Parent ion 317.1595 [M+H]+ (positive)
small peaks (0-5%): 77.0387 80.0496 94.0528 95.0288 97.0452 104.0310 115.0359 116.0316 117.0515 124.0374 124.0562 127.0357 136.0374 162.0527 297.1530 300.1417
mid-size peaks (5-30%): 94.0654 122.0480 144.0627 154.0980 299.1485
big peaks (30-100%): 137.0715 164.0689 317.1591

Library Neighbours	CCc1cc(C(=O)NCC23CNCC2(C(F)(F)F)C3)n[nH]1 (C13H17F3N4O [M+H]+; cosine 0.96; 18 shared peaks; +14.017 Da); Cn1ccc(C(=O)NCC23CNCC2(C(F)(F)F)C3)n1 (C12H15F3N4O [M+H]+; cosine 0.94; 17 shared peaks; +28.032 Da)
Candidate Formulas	C16H23ClF2N2 (+1.4 ppm), C9H25N4O6P (+3.3 ppm), C14H19F3N4O (+3.6 ppm), C9H26ClN6O2P (-6.7 ppm); 39 CHNOPSFCl formulas within 10 ppm
Formula	C14H19F3N4O
Fragments	164.0689 C7H9F3N+; 154.0980 C7H12N3O+; 137.0715 C7H9N2O+
Rdbe	6
Smiles	C12(CNC(=O)c3cc(C(C)C)[nH]n3)CNCC1(C(F)(F)F)C2
Instrument	Bruker timsTOF Pro 2
Collision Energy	20/40/60 eV combined
